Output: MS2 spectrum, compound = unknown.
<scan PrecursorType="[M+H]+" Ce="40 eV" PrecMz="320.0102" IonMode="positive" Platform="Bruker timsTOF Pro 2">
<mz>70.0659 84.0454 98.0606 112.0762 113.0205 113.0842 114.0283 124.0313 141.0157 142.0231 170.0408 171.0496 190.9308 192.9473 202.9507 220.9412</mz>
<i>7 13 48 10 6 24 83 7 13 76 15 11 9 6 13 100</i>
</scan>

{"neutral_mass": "319.0019", "formula": "C12H12BrF2NO2", "smiles": "O=C(COc1c(F)cc(F)cc1Br)NCC1CC1", "name": "2-(2-bromo-4,6-difluorophenoxy)-N-(cyclopropylmethyl)acetamide"}
